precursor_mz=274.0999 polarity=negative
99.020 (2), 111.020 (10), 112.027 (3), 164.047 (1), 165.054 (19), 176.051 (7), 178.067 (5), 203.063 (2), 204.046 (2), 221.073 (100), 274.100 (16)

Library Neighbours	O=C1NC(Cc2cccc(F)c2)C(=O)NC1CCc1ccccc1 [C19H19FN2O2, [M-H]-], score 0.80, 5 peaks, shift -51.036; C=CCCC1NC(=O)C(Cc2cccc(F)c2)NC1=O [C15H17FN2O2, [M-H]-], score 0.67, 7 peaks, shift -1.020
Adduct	[M-H]-
Candidate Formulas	C14H14FN3O2 (+0.6 ppm), C16H18ClNO (-1.9 ppm), C12H19FNO3P (-5.4 ppm); 24 CHNOPSFCl formulas within 10 ppm
Formula	C14H14FN3O2
Fragments	221.073 C11H10FN2O2-, 165.054 C7H7N3O2-, 111.020 C4H3N2O2-
Groups	lactam, nitrile, benzene ring, piperazine, aryl fluoride
Smiles	N#CCCC1NC(=O)C(Cc2cccc(F)c2)NC1=O
Instrument	Bruker timsTOF Pro 2
Collision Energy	20 eV
Ccs	160.6
